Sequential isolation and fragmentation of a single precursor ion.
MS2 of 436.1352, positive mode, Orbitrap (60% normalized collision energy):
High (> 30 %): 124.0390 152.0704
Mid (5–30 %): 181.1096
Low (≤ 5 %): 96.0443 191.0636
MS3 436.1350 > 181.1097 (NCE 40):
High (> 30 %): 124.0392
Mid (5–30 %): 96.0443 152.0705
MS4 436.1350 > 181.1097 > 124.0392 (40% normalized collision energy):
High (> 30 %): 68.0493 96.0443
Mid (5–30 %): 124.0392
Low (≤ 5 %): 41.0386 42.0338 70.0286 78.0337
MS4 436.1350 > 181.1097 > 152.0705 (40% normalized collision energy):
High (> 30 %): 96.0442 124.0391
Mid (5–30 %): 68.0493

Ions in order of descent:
C20H26N3O4S2+ -(C10H11N2O2S2)-> C10H15NO2+ -(C2H5)-> C8H10NO2+
Precursor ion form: [M+H]+. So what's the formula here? C20H25N3O4S2. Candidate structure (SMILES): CCOc1ccc(OCC)c(NS(=O)(=O)c2c(C)sc(C)c2-c2cc(C)[nH]n2)c1.
